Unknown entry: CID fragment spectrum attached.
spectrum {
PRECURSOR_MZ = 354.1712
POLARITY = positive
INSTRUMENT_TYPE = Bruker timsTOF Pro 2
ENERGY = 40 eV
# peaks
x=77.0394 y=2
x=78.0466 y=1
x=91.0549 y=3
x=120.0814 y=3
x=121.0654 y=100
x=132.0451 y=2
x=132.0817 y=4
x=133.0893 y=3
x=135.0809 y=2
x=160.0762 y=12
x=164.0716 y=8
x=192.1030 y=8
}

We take [M+H]+, so the intact neutral weighs 354.1712 - 1.0073 = 353.1639 Da.
Accurate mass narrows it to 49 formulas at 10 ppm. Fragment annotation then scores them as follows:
C18H24FNO5 +0.2 ppm, 100%
C14H23N7O2S +1.5 ppm, 100%
C21H23NO4 +3.4 ppm, 100%
C16H24ClN5O2 +5.9 ppm, 100%
C18H27NO4S -6.1 ppm, 100%
Tied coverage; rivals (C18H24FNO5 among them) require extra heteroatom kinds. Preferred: C21H23NO4, +3.4 ppm, RDBE 11.
Interpretation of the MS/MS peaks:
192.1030 C11H14NO2+, loss of C10H10O2
164.0716 C9H10NO2+, loss of C12H14O2
160.0762 C10H10NO+, loss of C11H14O3
132.0817 C9H10N+, loss of C12H14O4
121.0654 C8H9O+, loss of C13H15NO3; methoxybenzyl
Substructure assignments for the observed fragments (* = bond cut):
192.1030 *N1CCCc2c(C(=O)OC)cccc21
132.0817 *c1cccc2c1CCCN2*
121.0654 *Cc1ccc(OC)cc1
Correct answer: COC(=O)c1cccc2c1CCCN2C(=O)CCc1ccc(OC)cc1 with formula C21H23NO4
